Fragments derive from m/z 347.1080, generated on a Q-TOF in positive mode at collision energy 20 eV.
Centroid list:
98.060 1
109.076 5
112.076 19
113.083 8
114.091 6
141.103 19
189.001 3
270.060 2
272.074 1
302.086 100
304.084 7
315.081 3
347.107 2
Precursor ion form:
[M+H]+
Report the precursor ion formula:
C14H20FN2O5S+
Q: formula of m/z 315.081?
C13H16FN2O4S+
Anyone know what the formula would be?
C14H19FN2O5S
Rings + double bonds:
6
Name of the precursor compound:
1-(4-fluoro-3-methoxybenzenesulfonyl)-2-(methoxymethyl)pyrrolidine-2-carboxamide
Structure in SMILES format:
COCC1(C(N)=O)CCCN1S(=O)(=O)c1ccc(F)c(OC)c1
